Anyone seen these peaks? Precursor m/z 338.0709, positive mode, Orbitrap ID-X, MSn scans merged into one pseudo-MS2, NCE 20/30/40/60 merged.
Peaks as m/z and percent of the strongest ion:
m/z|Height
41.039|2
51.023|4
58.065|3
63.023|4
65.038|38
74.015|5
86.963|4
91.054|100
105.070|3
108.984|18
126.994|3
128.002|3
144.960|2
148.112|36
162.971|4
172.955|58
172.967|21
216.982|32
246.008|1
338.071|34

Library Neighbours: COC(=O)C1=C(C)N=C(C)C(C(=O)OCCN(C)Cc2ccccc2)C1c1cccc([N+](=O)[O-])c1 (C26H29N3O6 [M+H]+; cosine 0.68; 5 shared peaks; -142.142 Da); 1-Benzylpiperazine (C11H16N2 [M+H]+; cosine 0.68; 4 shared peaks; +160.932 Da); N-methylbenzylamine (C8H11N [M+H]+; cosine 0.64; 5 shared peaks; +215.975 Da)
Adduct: [M+H]+
Formula: C17H17Cl2NO2
Precursor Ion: C17H18Cl2NO2+
Diagnostic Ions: 91.054 = benzyl/tropylium
Rdbe: 9
Smiles: CN(CCOC(=O)c1ccc(Cl)cc1Cl)Cc1ccccc1
